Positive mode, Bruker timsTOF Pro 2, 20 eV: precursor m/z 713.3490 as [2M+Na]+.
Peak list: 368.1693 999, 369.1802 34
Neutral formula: C17H23N5O3
What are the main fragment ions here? 368.1693 C17H23N5NaO3+
